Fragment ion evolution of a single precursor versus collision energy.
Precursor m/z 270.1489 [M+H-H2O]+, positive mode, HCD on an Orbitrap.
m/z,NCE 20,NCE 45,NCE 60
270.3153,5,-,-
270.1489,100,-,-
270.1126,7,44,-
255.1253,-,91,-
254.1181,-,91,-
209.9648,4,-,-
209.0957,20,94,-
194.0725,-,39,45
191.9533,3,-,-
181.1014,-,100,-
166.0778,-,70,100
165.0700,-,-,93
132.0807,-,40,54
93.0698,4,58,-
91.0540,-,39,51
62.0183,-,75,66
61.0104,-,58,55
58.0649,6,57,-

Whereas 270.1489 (C17H20NO2+) is the most intense fragment under gentle conditions, 166.0778 (C13H10+) prevails under harsh ones.
Formula: C17H21NO3
Np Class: Alkaloids > Tyrosine alkaloids
Name: galanthamine
Smiles: COc1ccc2c3c1OC1CC(O)C=CC31CCN(C)C2
Main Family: Amaryllidaceae
